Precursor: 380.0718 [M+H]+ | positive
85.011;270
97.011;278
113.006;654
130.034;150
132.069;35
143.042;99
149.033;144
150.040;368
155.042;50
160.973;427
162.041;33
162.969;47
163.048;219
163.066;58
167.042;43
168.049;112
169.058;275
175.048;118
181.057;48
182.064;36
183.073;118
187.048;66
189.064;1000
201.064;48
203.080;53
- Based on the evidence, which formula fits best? C14H16F3N3O2S2
- Report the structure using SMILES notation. Cc1ccc(S(=O)(=O)NCC2CCc3nc(C(F)(F)F)cn3C2)s1
- Which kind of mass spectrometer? Bruker timsTOF Pro 2
- Energy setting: 60 eV
- CCS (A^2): 178.4
